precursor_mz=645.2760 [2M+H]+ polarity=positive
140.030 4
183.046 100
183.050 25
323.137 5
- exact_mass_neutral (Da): 322.1329
- MolecularFormula: C16H19FN2O4
- Which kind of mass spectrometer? Bruker timsTOF Pro 2
- Collision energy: 60 eV
